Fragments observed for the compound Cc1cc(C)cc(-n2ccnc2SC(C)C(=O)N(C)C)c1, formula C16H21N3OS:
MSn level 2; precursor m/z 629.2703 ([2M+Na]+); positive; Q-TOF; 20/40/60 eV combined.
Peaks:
122.0574 ... 0.10 | 195.0895 ... 0.03 | 227.0607 ... 0.04 | 326.1298 ... 1.00
CCS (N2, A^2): 258.1
